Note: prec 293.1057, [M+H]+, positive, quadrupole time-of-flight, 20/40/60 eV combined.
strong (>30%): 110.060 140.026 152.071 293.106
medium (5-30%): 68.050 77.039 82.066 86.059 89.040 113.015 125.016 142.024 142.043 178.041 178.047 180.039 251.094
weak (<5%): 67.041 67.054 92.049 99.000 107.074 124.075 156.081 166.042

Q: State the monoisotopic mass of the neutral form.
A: 292.0979
Q: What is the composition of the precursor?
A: C15H18ClN2O2+
Q: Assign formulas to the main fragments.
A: 152.071 C8H10NO2+, 140.026 C7H7ClN+, 110.060 C6H8NO+
Q: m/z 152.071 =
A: C8H10NO2+
Q: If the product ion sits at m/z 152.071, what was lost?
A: C7H8ClN
Q: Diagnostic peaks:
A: 125.016 = chlorobenzyl; 77.039 = phenyl
Q: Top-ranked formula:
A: C15H17ClN2O2
Q: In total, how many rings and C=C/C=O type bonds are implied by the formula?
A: 8
Q: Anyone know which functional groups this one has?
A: amide; benzene ring; aryl chloride
Q: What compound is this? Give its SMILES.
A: Cc1ccc(NC(=O)CCc2c(C)noc2C)c(Cl)c1
Q: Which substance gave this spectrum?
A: N-(2-chloro-4-methylphenyl)-3-(3,5-dimethyl-1,2-oxazol-4-yl)propanamide
